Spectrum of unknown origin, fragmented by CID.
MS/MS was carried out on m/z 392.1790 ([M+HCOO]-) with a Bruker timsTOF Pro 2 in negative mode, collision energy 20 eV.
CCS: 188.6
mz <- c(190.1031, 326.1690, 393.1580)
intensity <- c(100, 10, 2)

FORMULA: C19H23F2N3O
GROUPS: nitrile; urea; benzene ring; piperidine; aryl fluoride
SMILES: N#CC1CCN(C(=O)NCC2(c3c(F)cccc3F)CCCC2)CC1
NAME: 4-cyano-N-{[1-(2,6-difluorophenyl)cyclopentyl]methyl}piperidine-1-carboxamide
